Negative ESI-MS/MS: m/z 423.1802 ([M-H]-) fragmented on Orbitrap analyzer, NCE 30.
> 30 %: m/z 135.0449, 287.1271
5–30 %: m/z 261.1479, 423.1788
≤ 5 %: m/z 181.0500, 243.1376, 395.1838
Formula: C25H28O6
Rdbe: 12
Class: Flavonoids / Flavans
Np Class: Shikimates and Phenylpropanoids; Flavonoids
Name: Nymphaeol a
Smiles: CC(C)=CCCC(C)=CCc1c(O)cc2c(c1O)C(=O)CC(c1ccc(O)c(O)c1)O2
Reported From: Paulownia tomentosa, Schizolaena hystrix, Macaranga alnifolia, Macaranga tanarius
